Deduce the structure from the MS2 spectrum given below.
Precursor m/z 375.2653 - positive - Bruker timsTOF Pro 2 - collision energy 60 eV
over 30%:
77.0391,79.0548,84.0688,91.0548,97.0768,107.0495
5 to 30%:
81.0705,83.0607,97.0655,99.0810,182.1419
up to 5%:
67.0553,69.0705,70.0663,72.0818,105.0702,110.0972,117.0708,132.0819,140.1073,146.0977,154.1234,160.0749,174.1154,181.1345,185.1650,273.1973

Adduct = [M+H]+
Formula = C22H34N2O3
Smiles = CC(C)(C)OC(C(=O)N1CCN(CC2CCOCC2)CC1)c1ccccc1
